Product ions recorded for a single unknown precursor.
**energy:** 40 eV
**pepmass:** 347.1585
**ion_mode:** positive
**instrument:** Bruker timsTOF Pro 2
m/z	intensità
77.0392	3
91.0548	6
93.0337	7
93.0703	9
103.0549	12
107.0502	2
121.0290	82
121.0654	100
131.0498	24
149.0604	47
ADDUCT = [M+H]+
FORMULA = C16H21F3N2O3
SMILES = CCOc1ccccc1C(=O)N1CCN(CC(O)C(F)(F)F)CC1
